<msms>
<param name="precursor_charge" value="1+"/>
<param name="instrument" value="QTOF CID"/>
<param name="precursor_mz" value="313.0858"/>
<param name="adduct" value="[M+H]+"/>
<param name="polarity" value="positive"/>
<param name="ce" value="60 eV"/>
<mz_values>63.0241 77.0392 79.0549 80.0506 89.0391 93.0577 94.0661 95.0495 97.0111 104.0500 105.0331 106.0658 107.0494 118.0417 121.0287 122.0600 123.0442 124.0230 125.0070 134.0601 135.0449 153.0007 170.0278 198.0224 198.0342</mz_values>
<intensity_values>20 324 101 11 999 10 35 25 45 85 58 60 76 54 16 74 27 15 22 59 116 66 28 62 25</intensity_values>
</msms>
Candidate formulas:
C13H16N2O5S (+1.7 ppm), C11H13ClF4N4 (+6.5 ppm), C15H17ClO5 (+6.6 ppm), C14H17O6P (+7.2 ppm); 69 CHNOPSFCl formulas within 10 ppm
Deduce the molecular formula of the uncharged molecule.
C13H16N2O5S
Formula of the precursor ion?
C13H17N2O5S+
Formula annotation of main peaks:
198.0224 C8H8NO3S+, 153.0007 C7H5O2S+, 104.0500 C7H6N+, 89.0391 C7H5+, 77.0392 C6H5+
Can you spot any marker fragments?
105.0331 = benzoyl, 77.0392 = phenyl
Inferred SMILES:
Cc1cc(C(=O)N2CCCC2C(=O)O)ccc1S(N)(=O)=O
What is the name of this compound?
(2R)-1-(3-methyl-4-sulfamoylbenzoyl)pyrrolidine-2-carboxylic acid
